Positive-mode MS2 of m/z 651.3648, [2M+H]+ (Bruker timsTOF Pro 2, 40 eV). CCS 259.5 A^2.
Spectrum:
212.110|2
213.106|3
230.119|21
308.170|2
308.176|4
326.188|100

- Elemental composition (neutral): C19H23N3O2
- Assign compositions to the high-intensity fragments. 326.188 C19H24N3O2+, 308.176 C19H22N3O+, 230.119 C14H16NO2+
- What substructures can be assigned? amide, alcohol, benzene ring, pyrrolidine, pyrazole
- Give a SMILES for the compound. C1N(C(=O)c2ccc(Cn3nc(C)cc3C)cc2)CC(O)C12CC2
